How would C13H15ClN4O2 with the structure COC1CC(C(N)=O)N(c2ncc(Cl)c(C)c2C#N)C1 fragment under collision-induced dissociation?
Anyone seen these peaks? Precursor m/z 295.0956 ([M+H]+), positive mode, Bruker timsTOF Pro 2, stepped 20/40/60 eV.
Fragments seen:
m/e	RA (%)
151.007	4
155.061	9
156.069	18
176.014	7
182.072	9
183.079	25
191.038	15
218.049	100
250.075	92
Ion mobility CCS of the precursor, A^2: 162.8
